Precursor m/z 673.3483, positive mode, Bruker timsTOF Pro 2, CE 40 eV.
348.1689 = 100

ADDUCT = [2M+Na]+
FORMULA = C19H23N3O2
